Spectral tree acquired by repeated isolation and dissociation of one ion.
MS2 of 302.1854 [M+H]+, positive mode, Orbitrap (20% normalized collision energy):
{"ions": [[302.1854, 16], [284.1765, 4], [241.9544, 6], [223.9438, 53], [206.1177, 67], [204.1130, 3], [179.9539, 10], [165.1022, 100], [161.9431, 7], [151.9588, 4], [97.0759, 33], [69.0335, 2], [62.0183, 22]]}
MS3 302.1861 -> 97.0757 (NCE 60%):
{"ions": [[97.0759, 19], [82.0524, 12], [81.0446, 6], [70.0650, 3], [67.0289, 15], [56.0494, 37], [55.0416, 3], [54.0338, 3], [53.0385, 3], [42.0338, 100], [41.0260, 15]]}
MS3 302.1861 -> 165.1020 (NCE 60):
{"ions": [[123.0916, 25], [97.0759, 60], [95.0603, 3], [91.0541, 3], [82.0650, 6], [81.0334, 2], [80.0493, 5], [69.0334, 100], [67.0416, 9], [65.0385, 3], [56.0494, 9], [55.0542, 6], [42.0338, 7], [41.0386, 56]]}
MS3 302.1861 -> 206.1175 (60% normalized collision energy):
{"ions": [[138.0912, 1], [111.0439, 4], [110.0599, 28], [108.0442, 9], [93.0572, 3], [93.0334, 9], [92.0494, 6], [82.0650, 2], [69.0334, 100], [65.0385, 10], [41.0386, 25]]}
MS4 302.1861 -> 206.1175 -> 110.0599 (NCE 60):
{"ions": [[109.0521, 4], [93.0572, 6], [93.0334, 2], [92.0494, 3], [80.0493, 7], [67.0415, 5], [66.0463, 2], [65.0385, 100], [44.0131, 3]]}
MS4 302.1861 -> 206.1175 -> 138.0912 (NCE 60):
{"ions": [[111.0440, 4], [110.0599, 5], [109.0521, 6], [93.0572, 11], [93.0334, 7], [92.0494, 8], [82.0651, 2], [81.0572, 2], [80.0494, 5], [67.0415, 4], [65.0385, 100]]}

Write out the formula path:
C17H24N3O2+ -(C12H15NO2)-> C5H9N2+
C17H24N3O2+ -(C8H11NO)-> C9H13N2O+
C17H24N3O2+ -(C5H8N2)-> C12H16NO2+ -(C6H8O)-> C6H8NO+
C17H24N3O2+ -(C5H8N2)-> C12H16NO2+ -(C4H4O)-> C8H12NO+
Proposed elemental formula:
C17H23N3O2
Molecular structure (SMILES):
CCOc1ccc(NC(=O)CC(C)n2nc(C)cc2C)cc1
